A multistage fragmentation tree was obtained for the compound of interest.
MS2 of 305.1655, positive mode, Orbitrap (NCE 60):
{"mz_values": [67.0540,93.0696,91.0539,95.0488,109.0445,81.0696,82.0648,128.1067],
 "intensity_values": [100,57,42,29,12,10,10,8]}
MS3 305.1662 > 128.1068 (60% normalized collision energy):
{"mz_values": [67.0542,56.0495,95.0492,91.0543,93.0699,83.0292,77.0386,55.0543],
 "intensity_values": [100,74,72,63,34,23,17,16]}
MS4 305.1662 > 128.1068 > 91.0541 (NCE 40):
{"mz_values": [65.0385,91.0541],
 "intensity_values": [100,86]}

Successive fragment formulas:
C17H22FN2O2+ -(C10H8FNO)-> C7H14NO+ -(H7NO)-> C7H7+
State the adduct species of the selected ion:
[M+H]+
Determine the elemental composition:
C17H21FN2O2
Which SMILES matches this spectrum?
c1ccc(C2CC2NC(=O)N2C3CCC2C(CO)C3)cc1F
